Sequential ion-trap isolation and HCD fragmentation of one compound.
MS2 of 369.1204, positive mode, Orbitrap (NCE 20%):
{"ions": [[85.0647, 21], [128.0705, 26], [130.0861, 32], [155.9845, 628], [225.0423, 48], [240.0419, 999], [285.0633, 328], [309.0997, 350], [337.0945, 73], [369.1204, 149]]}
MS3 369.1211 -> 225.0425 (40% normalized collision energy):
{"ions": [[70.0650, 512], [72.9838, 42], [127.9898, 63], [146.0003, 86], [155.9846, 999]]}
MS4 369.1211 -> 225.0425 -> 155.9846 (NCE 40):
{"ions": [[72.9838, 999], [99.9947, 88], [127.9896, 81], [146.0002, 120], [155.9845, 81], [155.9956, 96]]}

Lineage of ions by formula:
C17H22ClN2O5+ -(C7H12O3)-> C10H10ClN2O2+ -(C4H7N)-> C6H3ClNO2+
{"adduct": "[M+H]+", "formula": "C17H21ClN2O5", "smiles": "COC(=O)C1CCCN1C(=O)c1cnc(OC2CCOCC2)c(Cl)c1"}
